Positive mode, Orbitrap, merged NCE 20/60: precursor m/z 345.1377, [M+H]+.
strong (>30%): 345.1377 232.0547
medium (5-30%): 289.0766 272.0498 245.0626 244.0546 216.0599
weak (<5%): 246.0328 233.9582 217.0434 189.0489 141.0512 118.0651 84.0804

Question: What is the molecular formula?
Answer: C17H20N4O2S
Question: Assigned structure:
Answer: CCC(C)NC(=O)Cn1cnc2c(sc3nc(C)cc(C)c32)c1=O
